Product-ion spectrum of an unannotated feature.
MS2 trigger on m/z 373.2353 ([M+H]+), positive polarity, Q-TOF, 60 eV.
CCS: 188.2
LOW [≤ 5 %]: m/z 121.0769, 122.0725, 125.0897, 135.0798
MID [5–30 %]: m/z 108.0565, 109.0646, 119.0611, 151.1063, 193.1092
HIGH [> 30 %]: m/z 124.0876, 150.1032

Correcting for [M+H]+, the parent compound comes out at 373.2353 - 1.0073 = 372.2280 Da.
Accurate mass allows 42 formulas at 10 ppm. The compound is C19H28N6O2 (+1.7 ppm, 9 rings plus double bonds).
Identify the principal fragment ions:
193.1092 C9H13N4O+, loss of C10H16N2O
150.1032 C8H12N3+, loss of C11H17N3O2
124.0876 C6H10N3+, loss of C13H19N3O2
122.0725 C6H8N3+, loss of C13H21N3O2
121.0769 C7H9N2+, loss of C12H20N4O2
119.0611 C7H7N2+, loss of C12H22N4O2
108.0565 C5H6N3+, loss of C14H23N3O2
Compound: CC(NC(=O)C1CCOC1c1ccnn1C(C)C)c1nnc2n1CCCC2; Formula: C19H28N6O2
